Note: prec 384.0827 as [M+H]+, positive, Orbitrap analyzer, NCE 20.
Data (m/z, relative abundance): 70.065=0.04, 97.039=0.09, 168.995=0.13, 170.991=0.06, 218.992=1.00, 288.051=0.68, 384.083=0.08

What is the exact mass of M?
383.0751
Identify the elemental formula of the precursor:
C16H16F2N3O4S+
Composition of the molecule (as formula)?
C16H15F2N3O4S
What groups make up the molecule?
amide; benzene ring; pyrrolidine
Propose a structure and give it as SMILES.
O=C(c1ccccc1S(=O)(=O)C(F)F)N1CCC(Oc2cccnn2)C1
